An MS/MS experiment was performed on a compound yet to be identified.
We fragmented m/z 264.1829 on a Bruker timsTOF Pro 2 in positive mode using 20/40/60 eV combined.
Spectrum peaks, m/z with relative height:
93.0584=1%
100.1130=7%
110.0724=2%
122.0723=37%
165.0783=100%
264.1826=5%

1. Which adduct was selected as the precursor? [M+H]+
2. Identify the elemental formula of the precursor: C13H22N5O+
3. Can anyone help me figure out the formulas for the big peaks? 165.0783 C7H9N4O+; 122.0723 C6H8N3+; 100.1130 C6H14N+
4. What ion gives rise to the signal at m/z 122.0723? C6H8N3+
5. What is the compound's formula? C13H21N5O
6. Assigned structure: C1CC1CN(CC)C(=O)NCc1nnc2n1CCC2
